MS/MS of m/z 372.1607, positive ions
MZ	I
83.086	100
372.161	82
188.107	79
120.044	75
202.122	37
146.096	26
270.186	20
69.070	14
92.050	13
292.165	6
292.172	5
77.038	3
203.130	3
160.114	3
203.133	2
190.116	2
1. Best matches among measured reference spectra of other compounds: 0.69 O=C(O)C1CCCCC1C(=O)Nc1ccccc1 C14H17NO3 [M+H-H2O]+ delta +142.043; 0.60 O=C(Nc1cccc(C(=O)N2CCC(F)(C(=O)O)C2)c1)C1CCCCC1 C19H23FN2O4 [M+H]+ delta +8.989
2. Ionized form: [M+Na]+
3. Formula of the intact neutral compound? C19H27NO3S
4. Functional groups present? amide; sulfone; benzene ring
5. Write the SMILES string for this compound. CS(=O)(=O)CC1(CC(=O)N(c2ccccc2)C2CCCCC2)CC1
6. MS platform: Bruker timsTOF Pro 2
7. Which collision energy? 40 eV
8. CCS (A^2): 191.0
